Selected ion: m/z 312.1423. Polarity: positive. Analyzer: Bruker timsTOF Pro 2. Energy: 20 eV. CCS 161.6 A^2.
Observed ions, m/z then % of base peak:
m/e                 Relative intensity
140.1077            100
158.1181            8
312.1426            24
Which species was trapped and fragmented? [M+H]+. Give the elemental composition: C13H20F3NO4. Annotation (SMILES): O=C(O)CCC1CCCCN1C(=O)CCOCC(F)(F)F.
